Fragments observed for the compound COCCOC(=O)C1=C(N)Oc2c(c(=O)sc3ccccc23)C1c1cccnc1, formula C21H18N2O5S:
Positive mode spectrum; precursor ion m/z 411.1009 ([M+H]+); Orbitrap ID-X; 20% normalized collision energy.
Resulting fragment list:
BEGIN PEAKS
79.021 29
191.996 10
268.043 5
291.065 39
335.049 100
411.102 47
END PEAKS
